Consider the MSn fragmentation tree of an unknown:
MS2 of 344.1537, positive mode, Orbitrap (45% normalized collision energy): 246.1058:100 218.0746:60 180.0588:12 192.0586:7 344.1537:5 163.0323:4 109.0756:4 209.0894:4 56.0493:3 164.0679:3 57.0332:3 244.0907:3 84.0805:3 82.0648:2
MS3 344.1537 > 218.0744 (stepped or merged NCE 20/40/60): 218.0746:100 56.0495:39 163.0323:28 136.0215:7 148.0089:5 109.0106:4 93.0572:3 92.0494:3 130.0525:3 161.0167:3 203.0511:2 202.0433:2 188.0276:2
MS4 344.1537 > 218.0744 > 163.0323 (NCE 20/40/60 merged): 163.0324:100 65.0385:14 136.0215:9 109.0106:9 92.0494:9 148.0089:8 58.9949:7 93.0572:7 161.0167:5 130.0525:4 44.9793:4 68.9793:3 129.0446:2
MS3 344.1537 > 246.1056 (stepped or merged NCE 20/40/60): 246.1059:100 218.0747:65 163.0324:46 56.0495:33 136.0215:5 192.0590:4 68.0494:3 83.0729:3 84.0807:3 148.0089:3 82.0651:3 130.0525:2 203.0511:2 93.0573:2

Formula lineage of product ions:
C17H22N5OS+ -(C6H10N2O)-> C11H12N3S+ -(C3H5N)-> C8H7N2S+
C17H22N5OS+ -(C4H6N2O)-> C13H16N3S+
Adduct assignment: [M+H]+. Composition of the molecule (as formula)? C17H21N5OS. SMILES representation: CCc1nc(C2CCCCN2c2ncnc3sc(C)c(C)c23)no1.
